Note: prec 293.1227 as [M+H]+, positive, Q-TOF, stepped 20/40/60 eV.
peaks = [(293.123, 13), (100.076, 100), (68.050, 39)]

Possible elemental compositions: C15H23Cl2F (-2.3 ppm), C11H15F3N4O2 (+2.4 ppm), C14H14F2N4O (+6.4 ppm); 25 CHNOPSFCl formulas within 10 ppm. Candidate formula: C11H15F3N4O2. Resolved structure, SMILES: C1NC(C(=O)Nc2cnn(CC(F)(F)F)c2)CC1OC.
